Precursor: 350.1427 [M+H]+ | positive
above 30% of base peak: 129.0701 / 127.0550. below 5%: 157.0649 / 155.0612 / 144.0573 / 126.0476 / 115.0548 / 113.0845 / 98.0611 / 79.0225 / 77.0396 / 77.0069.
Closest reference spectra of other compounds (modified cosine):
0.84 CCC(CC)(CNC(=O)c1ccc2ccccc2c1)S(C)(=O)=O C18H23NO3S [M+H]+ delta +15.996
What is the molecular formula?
C18H23NO4S
Elemental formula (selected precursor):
C18H24NO4S+
Name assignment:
N-[1-(ethanesulfonyl)propan-2-yl]-N-methyl-2-(naphthalen-2-yloxy)acetamide
Connectivity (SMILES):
CCS(=O)(=O)CC(C)N(C)C(=O)COc1ccc2ccccc2c1
Instrument:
Bruker timsTOF Pro 2
Energy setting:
60 eV
Collision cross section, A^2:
184.4
